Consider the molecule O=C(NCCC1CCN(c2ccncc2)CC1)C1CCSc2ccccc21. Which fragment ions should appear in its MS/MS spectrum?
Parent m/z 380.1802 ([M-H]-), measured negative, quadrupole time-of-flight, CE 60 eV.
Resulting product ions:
# minor (≤ 5 %)
91.0553, 103.0551
# intermediate (5–30 %)
77.0392, 147.0259
# dominant (> 30 %)
133.0109, 149.0434
